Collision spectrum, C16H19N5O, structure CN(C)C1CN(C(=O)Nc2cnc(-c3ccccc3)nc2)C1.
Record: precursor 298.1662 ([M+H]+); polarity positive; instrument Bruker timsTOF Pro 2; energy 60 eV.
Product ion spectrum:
65.0135	4
77.0386	13
93.0086	39
95.0239	6
104.0498	26
116.0497	45
120.0197	27
128.0497	15
143.0607	28
153.0448	5
155.0598	9
170.0710	17
171.0554	22
198.0665	100
Ion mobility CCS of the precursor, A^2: 178.4
